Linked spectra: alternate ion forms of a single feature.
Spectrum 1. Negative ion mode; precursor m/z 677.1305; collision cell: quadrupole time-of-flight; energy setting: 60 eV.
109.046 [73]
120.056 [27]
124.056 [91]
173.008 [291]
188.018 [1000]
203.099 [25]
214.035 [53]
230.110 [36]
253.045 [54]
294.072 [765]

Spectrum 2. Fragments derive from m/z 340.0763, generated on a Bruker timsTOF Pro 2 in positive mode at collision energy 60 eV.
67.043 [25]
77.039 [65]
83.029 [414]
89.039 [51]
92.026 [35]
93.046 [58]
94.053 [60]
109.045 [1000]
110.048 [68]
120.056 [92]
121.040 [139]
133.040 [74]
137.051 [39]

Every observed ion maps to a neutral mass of 339.0689 from 677.1305 as [2M-H]-, 339.0690 from 340.0763 as [M+H]+.
{"formula": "C14H14FN3O4S", "fragments": "from the [M+H]+ precursor, 133.040 C7H5N2O+; 121.040 C6H5N2O+; 120.056 C6H6N3+; 109.045 C7H6F+; 77.039 C6H5+", "smiles": "Cc1ccc(S(=O)(=O)N2CC(c3cc(C(=O)O)[nH]n3)C2)cc1F", "name": "3-[1-(3-fluoro-4-methylbenzenesulfonyl)azetidin-3-yl]-1H-pyrazole-5-carboxylic acid"}
